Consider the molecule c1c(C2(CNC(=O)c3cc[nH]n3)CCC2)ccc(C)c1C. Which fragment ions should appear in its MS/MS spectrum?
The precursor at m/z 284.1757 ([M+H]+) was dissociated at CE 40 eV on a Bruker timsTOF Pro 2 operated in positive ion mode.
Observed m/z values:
peaks = [(119.086,100,"C9H11+"),(95.025,24,"C4H3N2O+"),(91.055,9,"C7H7+"),(117.071,3,"C9H9+"),(143.086,2,"C11H11+")]
